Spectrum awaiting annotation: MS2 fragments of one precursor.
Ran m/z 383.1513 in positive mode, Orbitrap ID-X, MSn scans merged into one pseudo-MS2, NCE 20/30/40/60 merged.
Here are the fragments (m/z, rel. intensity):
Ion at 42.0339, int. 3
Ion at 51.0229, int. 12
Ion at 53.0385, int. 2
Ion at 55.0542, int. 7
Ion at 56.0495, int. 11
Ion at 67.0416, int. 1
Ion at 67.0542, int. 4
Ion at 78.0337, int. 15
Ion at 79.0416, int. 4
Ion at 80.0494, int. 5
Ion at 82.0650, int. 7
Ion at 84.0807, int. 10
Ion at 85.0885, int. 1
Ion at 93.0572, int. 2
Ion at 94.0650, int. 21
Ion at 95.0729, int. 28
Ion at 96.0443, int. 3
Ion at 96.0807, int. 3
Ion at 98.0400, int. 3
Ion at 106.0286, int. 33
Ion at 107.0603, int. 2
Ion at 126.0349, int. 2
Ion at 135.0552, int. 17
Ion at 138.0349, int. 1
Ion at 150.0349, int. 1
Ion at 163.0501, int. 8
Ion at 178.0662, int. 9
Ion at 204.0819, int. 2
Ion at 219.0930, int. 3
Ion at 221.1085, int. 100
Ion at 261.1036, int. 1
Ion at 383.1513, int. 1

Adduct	[M+H]+
Formula	C20H19FN4O3
Groups	amide; benzene ring; pyridine; piperidine; aryl fluoride
Smiles	O=C(NCC(=O)N1CCC(c2noc3cc(F)ccc23)CC1)c1cccnc1
